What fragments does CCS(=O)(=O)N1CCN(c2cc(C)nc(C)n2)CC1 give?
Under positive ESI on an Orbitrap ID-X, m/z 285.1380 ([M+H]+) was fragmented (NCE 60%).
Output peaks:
193.1455=8%; 191.1296=19%; 164.1185=32%; 151.1105=4%; 150.1026=66%; 138.1025=9%; 137.0947=100%; 136.0870=29%; 124.0866=6%; 123.0915=6%; 122.0837=9%; 108.0680=94%
